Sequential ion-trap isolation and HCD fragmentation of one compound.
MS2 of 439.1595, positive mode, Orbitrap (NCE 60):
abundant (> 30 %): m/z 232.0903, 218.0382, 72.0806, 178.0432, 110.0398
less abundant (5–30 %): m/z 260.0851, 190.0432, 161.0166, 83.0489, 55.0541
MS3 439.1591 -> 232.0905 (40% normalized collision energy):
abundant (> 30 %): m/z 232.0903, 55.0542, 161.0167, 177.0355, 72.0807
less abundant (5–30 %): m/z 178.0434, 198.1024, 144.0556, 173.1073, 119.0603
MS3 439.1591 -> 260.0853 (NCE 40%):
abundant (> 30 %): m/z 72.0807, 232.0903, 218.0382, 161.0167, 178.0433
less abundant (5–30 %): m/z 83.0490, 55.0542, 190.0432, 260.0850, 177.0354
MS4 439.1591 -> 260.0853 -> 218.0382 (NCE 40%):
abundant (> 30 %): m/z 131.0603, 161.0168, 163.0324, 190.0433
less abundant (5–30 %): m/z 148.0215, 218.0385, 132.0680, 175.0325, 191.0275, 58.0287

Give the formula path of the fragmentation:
C23H24FN4O2S+ -(C11H10FNO2)-> C12H14N3S+
C23H24FN4O2S+ -(C10H10FNO)-> C13H14N3OS+ -(C3H6)-> C10H8N3OS+
Identify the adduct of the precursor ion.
[M+H]+
Molecular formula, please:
C23H23FN4O2S
Which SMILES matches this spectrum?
CCC(SC1=Nc2ccccc2C2=NC(C(C)C)C(=O)N12)C(=O)Nc1ccc(F)cc1
